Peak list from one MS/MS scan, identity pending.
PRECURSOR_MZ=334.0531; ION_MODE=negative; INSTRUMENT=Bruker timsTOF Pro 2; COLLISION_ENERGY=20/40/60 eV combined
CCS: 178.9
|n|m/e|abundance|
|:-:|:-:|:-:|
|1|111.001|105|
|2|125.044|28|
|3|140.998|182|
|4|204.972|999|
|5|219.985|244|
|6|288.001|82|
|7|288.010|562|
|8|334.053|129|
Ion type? [M-H]-. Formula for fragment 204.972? C7H6ClO3S-. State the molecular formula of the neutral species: C13H18ClNO5S. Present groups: ester, methoxy, sulfonamide, benzene ring, aryl chloride. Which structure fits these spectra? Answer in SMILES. CCOC(=O)CCCNS(=O)(=O)c1ccc(OC)c(Cl)c1.
